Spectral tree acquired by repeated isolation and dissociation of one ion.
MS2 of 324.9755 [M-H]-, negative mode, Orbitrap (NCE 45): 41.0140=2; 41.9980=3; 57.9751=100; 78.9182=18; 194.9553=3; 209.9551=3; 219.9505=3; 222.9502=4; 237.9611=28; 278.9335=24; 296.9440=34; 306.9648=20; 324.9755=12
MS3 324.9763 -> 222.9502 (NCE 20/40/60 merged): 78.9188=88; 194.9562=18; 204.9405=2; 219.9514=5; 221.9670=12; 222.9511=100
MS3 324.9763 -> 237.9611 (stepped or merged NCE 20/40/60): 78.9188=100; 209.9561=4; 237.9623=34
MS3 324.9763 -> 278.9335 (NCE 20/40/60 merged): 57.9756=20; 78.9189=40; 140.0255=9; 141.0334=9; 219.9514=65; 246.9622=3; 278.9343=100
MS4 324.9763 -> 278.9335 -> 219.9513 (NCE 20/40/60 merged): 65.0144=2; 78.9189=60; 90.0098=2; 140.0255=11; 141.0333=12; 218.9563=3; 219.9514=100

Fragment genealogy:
C11H10BrN4OS- -(C2H6O)-> C9H4BrN4S- -(CHNS)-> C8H3BrN3-
Question: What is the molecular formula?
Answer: C11H11BrN4OS
Question: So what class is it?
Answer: Aryl thioethers
Question: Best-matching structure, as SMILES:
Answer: CCSc1nc(=O)c(-c2cc(Br)ccc2N)n[nH]1
